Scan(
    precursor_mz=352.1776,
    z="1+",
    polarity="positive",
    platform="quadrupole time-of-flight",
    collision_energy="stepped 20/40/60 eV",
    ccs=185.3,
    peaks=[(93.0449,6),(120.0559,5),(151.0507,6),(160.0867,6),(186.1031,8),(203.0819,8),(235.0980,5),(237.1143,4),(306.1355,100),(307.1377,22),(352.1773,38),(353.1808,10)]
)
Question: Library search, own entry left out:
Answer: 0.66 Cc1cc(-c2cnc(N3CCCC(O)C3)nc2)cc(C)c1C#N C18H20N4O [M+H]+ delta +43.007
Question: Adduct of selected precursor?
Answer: [M+H]+
Question: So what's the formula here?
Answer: C19H21N5O2
Question: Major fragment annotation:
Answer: 306.1355 C17H16N5O+, 203.0819 C11H11N2O2+, 186.1031 C11H12N3+
Question: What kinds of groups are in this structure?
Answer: ester; pyridine; piperidine
Question: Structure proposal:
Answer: CCOC(=O)c1ccc(N2CCC(c3nnc4ccccn34)CC2)nc1
